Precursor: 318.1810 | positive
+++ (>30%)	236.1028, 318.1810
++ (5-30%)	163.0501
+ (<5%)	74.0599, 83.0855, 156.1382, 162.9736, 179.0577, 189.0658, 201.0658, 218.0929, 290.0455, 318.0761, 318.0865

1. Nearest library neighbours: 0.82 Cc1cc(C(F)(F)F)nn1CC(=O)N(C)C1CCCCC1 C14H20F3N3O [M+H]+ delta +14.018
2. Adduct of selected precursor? [M+H]+
3. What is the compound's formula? C17H23N3O3
4. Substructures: alcohol; secondary amine; benzene ring
5. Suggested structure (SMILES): C(Oc1ccc(-c2nnco2)cc1)C(O)CNC1CCCCC1
6. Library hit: 1-(cyclohexylamino)-3-[4-(1,3,4-oxadiazol-2-yl)phenoxy]propan-2-ol
7. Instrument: Orbitrap ID-X
8. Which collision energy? 20% (normalized)
